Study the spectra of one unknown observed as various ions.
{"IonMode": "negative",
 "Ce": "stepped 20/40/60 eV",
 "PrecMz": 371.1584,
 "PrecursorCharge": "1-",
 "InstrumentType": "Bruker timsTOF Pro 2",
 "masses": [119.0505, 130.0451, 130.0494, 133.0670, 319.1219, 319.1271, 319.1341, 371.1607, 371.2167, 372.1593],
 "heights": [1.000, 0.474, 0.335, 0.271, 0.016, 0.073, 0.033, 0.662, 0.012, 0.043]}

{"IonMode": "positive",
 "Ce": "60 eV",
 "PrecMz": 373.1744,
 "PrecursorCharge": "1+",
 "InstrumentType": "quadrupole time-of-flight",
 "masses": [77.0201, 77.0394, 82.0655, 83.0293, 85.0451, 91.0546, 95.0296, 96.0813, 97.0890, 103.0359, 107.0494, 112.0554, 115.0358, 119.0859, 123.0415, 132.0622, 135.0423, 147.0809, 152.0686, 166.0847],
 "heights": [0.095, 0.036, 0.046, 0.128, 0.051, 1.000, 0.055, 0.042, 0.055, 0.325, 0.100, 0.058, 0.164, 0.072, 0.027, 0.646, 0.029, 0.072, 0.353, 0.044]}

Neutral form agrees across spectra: 372.1657 from 371.1584 as [M-H]-, 372.1671 from 373.1744 as [M+H]+.
FORMULA	C18H23F3N2O3
FRAGMENTS	from the [M+H]+ precursor, 152.0686 C6H9F3N+; 132.0622 C6H8F2N+; 115.0358 C6H5F2+; 103.0359 C5H5F2+; 91.0546 C7H7+
SMILES	c12ccccc1C(C(C)NC(=O)N1CCC(OC)(C(F)(F)F)CC1)CO2
